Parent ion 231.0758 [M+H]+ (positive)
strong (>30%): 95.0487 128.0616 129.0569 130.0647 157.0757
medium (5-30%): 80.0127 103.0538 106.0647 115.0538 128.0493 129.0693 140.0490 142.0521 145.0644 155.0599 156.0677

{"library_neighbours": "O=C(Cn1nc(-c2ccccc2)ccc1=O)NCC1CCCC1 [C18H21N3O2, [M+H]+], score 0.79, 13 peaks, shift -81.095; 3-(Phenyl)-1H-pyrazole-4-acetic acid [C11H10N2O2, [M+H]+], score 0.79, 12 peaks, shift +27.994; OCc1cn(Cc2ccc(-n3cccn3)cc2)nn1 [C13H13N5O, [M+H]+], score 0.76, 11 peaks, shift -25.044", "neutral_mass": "230.0691", "formula": "C12H10N2O3", "smiles": "O=C(O)Cn1nc(-c2ccccc2)ccc1=O", "instrument": "Orbitrap ID-X", "collision_energy": "60% (normalized)"}
